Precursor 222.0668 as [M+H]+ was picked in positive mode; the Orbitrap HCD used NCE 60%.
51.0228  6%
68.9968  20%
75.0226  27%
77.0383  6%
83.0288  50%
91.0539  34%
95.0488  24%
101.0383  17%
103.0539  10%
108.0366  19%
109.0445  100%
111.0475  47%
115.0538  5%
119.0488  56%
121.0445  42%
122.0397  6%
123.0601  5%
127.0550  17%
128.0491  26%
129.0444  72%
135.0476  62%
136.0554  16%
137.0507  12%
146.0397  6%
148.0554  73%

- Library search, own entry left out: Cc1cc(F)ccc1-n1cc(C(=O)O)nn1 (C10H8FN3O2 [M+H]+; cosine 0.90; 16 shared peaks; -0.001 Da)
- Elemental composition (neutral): C10H8FN3O2
- What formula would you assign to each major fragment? 109.0445 C7H6F+; 108.0366 C7H5F+; 91.0539 C7H7+; 77.0383 C6H5+; 75.0226 C6H3+
- Count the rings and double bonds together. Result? 8
- Which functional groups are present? carboxylic acid; benzene ring; aryl fluoride
- What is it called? 1-(3-fluoro-5-methylphenyl)-1H-1,2,3-triazole-4-carboxylic acid
- 2D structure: Cc1cc(F)cc(-n2cc(C(=O)O)nn2)c1
